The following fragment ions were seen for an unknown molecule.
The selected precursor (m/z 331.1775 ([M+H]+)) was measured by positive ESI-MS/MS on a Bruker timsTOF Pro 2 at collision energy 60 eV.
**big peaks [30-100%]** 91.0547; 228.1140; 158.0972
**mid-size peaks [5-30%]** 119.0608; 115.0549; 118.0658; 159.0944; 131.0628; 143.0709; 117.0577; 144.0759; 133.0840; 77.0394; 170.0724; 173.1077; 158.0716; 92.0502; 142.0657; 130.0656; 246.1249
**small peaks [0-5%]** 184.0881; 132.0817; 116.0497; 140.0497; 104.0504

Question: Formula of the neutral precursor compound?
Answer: C17H22N4O3
Question: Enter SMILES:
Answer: COC(=O)CCNC(=O)c1nc(C)n(-c2ccccc2C(C)C)n1
Question: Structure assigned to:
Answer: methyl 3-({5-methyl-1-[2-(propan-2-yl)phenyl]-1H-1,2,4-triazol-3-yl}formamido)propanoate
